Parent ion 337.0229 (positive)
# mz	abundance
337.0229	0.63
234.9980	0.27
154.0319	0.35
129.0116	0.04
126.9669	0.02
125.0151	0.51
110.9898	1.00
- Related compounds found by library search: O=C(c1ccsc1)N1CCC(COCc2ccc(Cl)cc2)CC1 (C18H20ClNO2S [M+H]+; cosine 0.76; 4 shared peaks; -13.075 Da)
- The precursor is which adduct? [M+H]+
- Formula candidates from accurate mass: C15H13ClN2OS2 (-0.5 ppm), C9H6F2N4O8 (+0.8 ppm), C13H14Cl2O6 (-3.3 ppm), C16H8N4OS2 (+5.0 ppm); 63 CHNOPSFCl formulas within 5 ppm
- Neutral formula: C15H13ClN2OS2
- Compound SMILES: N1=C(SCc2ccccc2Cl)N(C(=O)c2cccs2)CC1
- Instrument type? Orbitrap ID-X
- Collision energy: NCE 20%
